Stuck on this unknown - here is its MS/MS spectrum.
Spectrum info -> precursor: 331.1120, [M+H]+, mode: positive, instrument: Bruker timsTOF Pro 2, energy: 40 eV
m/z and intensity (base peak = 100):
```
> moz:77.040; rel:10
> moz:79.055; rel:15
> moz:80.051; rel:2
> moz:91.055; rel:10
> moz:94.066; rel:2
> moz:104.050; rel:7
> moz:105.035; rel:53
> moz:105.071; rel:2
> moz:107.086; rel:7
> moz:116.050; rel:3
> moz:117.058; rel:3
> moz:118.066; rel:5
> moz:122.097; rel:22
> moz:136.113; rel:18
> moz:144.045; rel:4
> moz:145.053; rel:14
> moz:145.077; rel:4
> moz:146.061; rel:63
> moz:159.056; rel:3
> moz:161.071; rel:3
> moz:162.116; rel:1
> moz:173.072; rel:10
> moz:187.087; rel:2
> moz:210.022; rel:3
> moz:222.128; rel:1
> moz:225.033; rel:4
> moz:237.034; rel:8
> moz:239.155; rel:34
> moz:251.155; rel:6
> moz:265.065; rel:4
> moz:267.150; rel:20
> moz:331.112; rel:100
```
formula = C17H18N2O3S
name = 4-[(2-phenyl-1,3-oxazol-5-yl)sulfonyl]-4-azatricyclo[4.2.1.0,3,7]nonane
smiles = O=S(=O)(c1cnc(-c2ccccc2)o1)N1CC2CC3CC2C1C3
